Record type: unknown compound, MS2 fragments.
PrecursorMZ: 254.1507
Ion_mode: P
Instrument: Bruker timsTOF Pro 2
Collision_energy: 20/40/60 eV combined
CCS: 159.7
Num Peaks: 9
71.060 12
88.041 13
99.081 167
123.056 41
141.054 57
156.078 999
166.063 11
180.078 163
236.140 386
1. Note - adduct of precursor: [M+H]+
2. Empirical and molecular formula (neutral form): C12H19N3O3
3. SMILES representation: Cn1cc(NC(=O)CC(C)(C)C)c(=O)n(C)c1=O
